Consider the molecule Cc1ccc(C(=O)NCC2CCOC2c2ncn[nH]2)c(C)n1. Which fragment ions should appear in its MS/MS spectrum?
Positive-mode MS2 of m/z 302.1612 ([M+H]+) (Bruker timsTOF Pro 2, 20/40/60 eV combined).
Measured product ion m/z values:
302.162:938[C15H20N5O2+] 163.087:60[C9H11N2O+] 152.082:111[C7H10N3O+] 140.082:44[C6H10N3O+] 134.061:999[C8H8NO+] 122.072:46[C6H8N3+] 106.065:679[C7H8N+] 79.054:136 77.039:149[C6H5+]
